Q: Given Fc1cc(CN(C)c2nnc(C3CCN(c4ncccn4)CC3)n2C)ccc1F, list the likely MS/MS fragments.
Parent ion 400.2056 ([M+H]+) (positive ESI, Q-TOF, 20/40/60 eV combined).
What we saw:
**5 to 30%** 126.090	127.036 [C7H5F2+]	139.098 [C6H11N4+]	151.098 [C7H11N4+]	152.105	160.087 [C9H10N3+]	272.162 [C13H18N7+]
**over 30%** 400.206 [C20H24F2N7+]
CCS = 189.4
